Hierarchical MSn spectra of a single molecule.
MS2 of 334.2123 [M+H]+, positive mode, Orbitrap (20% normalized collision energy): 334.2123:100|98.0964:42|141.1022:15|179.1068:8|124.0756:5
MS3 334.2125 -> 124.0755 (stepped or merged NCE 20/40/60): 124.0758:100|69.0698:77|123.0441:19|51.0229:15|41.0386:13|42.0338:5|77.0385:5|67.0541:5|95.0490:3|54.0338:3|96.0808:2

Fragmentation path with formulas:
C18H28N3O3+ -(C11H18N2O2)-> C7H10NO+
Q: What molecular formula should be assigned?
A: C18H27N3O3
Q: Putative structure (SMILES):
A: CCOc1ccc(C=NNC(=O)CN2CCCCC2)cc1OCC
Q: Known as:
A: N'-(3,4-diethoxybenzylidene)-2-(1-piperidinyl)acetohydrazide
